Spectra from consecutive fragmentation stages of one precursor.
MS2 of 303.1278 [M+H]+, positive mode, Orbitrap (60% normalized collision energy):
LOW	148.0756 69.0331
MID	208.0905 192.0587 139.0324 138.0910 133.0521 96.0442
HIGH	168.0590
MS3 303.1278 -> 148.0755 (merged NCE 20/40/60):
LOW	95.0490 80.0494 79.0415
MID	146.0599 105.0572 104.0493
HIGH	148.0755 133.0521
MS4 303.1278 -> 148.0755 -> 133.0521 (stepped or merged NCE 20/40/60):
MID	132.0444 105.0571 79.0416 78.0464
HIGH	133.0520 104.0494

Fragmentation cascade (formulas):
C15H19N4OS+ -(C6H9N3S)-> C9H10NO+ -(CH3)-> C8H7NO+
Q: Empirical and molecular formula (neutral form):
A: C15H18N4OS
Q: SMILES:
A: CSc1nc(C)cc(N2CC(COc3cccnc3)C2)n1
